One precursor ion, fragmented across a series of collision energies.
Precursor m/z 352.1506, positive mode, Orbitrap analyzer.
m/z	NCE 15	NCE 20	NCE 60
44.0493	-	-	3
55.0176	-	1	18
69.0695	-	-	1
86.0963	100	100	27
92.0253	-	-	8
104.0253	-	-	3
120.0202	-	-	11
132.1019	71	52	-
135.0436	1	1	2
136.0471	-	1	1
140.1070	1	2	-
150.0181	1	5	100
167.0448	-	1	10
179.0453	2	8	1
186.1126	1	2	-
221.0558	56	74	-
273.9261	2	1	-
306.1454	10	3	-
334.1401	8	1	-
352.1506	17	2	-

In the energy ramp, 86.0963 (C5H12N+) starts as the base peak and 150.0181 (C7H4NO3+) ends as it.
1. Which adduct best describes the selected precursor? [M+H]+
2. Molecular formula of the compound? C16H21N3O6
3. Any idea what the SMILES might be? CC(C)CC(NC(=O)CCNC(=O)c1ccc([N+](=O)[O-])cc1)C(=O)O
